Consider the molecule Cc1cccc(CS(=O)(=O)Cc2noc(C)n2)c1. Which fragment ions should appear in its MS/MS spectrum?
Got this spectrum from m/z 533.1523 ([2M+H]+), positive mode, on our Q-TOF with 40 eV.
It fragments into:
105.0699,1.000 120.0810,0.040 132.0813,0.033 161.1084,0.115 162.0917,0.037 163.0932,0.045 203.1183,0.065 267.0790,0.090
Ion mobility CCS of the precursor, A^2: 216.7
